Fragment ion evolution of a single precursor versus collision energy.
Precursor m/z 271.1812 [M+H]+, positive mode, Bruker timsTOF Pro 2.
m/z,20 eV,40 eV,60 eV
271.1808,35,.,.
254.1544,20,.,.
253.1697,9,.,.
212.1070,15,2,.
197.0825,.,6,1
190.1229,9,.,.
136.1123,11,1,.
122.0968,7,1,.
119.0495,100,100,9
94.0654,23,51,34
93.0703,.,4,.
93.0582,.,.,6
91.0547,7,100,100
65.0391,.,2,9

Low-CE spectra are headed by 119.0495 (C8H7O+); high-CE spectra are headed by 91.0547 (C7H7+).
Note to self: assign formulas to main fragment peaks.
254.1544 C17H20NO+, 136.1123 C9H14N+, 119.0495 C8H7O+, 94.0654 C6H8N+, 91.0547 C7H7+
Neutral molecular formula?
C17H22N2O
Propose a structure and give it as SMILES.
C(CC(C)NC(=O)c1cccc(C)c1)c1cccn1C
Name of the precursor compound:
3-methyl-N-[4-(1-methyl-1H-pyrrol-2-yl)butan-2-yl]benzamide
